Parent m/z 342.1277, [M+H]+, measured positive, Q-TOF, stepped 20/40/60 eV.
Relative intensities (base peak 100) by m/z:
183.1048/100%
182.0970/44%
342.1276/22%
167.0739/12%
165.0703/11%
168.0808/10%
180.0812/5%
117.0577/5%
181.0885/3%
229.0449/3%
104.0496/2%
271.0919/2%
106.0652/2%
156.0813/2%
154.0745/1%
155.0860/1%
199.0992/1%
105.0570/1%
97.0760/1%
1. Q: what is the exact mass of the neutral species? 341.1198
2. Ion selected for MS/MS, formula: C18H20N3O2S+
3. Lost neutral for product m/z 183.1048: C5H7N2O2S
4. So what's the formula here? C18H19N3O2S
5. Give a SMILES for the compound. Cc1nc(S(=O)(=O)N(C)c2ccccc2-c2ccccc2)cn1C
6. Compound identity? N-{[1,1'-biphenyl]-2-yl}-N,1,2-trimethyl-1H-imidazole-4-sulfonamide
